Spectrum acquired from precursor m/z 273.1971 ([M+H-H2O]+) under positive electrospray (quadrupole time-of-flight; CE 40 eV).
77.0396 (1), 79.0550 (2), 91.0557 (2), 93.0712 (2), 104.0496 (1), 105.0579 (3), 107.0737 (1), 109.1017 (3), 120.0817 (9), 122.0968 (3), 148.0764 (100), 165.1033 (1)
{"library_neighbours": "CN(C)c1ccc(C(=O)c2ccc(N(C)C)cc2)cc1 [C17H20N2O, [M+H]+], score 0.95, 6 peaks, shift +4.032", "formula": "C17H26N2O2", "smiles": "C1CCC(C(C)(O)CNC(=O)c2ccc(N(C)C)cc2)C1"}
